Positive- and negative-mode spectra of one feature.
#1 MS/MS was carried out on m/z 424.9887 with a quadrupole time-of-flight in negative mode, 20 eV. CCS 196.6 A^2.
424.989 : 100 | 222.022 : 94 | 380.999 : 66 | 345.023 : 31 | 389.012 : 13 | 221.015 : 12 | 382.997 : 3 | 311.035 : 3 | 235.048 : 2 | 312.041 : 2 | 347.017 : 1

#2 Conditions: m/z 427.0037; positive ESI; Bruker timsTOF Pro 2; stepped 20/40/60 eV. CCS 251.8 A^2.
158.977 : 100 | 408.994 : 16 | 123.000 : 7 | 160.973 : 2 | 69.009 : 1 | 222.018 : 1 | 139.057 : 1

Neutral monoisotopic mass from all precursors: 425.9960 from 424.9887 as [M-H]-; 425.9964 from 427.0037 as [M+H]+.
1. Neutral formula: C16H12Cl2N4O4S
2. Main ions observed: from the [M-H]- precursor, 389.012 C16H10ClN4O4S-, 380.999 C15H11Cl2N4O2S-, 345.023 C15H10ClN4O2S-
3. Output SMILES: O=C(O)CCc1nc2c(=O)[nH]c(SCc3c(Cl)cccc3Cl)nc2nc1O
4. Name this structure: 3-(2-{[(2,6-dichlorophenyl)methyl]sulfanyl}-7-hydroxy-4-oxo-3,4-dihydropteridin-6-yl)propanoic acid
